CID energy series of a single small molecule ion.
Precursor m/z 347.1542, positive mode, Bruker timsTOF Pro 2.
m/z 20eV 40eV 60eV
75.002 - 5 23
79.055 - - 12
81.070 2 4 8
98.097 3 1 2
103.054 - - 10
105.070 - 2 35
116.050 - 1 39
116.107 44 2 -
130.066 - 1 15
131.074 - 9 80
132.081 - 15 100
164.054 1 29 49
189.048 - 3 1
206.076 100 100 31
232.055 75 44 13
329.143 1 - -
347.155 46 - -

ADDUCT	[M+H]+
FORMULA	C17H22N4O2S
SMILES	Cc1cc(C)cc(-c2nnc(NC(=O)NCC3CCC(O)C3)s2)c1
